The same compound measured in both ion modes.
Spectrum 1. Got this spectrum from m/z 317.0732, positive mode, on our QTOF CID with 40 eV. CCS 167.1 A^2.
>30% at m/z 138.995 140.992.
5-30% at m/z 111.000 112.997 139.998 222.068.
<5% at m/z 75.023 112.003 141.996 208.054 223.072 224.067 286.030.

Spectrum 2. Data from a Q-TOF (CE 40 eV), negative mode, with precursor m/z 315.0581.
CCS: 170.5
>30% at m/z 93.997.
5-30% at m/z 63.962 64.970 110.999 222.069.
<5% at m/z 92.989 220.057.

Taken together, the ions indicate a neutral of 316.0659 from 317.0732 as [M+H]+; 316.0654 from 315.0581 as [M-H]-.
{"formula": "C13H17ClN2O3S", "fragments": "from the [M-H]- precursor, 222.069 C12H13ClNO-; 110.999 C6H4Cl-; 93.997 CH4NO2S-; 64.970 HO2S-; 63.962 O2S-", "smiles": "CNS(=O)(=O)CC1CCCN1C(=O)c1cccc(Cl)c1"}
